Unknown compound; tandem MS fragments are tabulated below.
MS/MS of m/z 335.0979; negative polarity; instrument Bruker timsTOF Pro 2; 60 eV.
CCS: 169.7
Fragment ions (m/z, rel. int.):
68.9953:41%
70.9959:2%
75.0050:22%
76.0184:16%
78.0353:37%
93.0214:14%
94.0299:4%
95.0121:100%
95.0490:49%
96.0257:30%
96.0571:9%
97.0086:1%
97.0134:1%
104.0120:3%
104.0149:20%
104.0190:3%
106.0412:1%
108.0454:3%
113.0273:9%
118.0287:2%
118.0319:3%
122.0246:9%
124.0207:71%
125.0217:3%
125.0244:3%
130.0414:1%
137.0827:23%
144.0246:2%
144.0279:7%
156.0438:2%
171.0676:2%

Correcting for [M-H]-, the parent compound comes out at 335.0979 + 1.0073 = 336.1052 Da.
Got 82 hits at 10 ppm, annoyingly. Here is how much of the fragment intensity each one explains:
C12H15F3N4O4 +1.9 ppm, 99%
C13H11F3N8 -2.1 ppm, 91%
C16H21N2O2PS -2.9 ppm, 92%
m/z 75.0050 cannot arise from C16H21N2O2PS, but from C12H15F3N4O4 it is readily C3HF2-.
The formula C12H15F3N4O4 best accounts for the observed fragments, at +1.9 ppm and RDBE 6.
My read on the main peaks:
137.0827 C6H9N4-, loss of C6H5F3O4
122.0246 C6H4NO2-, loss of C6H10F3N3O2
96.0571 C4H6N3-, loss of C8H8F3NO4
95.0121 C3H2F3-, loss of C9H12N4O4
94.0299 C5H4NO-, loss of C7H10F3N3O3
75.0050 C3HF2-, loss of C9H13FN4O4
68.9953 CF3-, loss of C11H14N4O4
Answer: C12H15F3N4O4, COC(CC(=O)N1Cc2nnc(C)n2CC1C(=O)O)C(F)(F)F
